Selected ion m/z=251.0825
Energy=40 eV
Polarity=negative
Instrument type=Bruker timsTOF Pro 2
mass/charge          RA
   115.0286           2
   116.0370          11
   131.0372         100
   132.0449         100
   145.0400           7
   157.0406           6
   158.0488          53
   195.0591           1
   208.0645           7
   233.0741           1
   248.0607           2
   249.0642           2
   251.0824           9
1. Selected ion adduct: [M-H]-
2. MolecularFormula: C15H12N2O2
3. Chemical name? 2-(4-hydroxybenzyl)quinazolin-4(3H)-one
4. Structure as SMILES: O=c1[nH]c(Cc2ccc(O)cc2)nc2ccccc12
5. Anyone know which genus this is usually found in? Isaria
